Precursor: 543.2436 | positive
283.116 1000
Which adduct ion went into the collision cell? [2M+Na]+
Neutral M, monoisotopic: 260.1273
Assigned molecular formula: C13H16N4O2
Main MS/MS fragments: 283.116 C13H16N4NaO2+
Degree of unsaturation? 8
Instrument: Bruker timsTOF Pro 2
CE: 20 eV
CCS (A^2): 238.2
